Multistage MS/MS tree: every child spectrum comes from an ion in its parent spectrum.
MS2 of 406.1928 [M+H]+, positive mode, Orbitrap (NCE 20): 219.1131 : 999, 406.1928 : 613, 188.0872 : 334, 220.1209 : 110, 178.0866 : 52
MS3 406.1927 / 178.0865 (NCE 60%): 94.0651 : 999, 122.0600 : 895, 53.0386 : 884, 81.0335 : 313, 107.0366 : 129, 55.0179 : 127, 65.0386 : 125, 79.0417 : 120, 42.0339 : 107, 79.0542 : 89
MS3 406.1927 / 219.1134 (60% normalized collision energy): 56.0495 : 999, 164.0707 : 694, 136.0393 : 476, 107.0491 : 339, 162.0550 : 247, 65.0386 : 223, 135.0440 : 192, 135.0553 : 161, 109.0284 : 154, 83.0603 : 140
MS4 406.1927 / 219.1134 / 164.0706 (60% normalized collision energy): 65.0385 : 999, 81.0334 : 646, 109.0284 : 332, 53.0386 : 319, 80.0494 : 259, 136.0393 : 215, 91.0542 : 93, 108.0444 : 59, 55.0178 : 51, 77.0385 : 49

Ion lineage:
C24H25FN3O2+, minus C14H13FN2 gives C10H12NO2+
C24H25FN3O2+, minus C12H10FN gives C12H15N2O2+, minus C3H5N gives C9H10NO2+
formula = C24H24FN3O2
name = Adoprazine
smiles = Fc1ccc(-c2cncc(CN3CCN(c4cccc5c4OCCO5)CC3)c2)cc1
